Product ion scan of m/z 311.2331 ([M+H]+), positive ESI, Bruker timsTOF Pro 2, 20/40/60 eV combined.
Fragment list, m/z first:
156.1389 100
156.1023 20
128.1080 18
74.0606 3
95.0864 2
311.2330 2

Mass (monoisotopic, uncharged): 310.2256
Neutral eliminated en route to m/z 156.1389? C8H13NO2
State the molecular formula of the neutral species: C17H30N2O3
Which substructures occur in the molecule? amide
Q: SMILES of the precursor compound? CC(NC(=O)C(C)(C)C)C(=O)N1CCOCC(C2CCC2)C1
